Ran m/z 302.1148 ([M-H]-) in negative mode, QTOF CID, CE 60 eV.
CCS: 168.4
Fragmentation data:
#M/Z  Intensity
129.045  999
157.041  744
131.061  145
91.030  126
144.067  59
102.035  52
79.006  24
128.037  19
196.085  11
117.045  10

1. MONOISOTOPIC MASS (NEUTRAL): 303.1219
2. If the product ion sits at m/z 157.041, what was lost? C6H11NO3
3. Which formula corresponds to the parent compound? C15H17N3O4
4. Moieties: carboxylic acid; amide; pyridine; morpholine; imidazole
5. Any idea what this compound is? 2-[4-(2-{imidazo[1,2-a]pyridin-2-yl}acetyl)morpholin-2-yl]acetic acid
6. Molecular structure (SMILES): O=C(O)CC1CN(C(=O)Cc2cn3ccccc3n2)CCO1
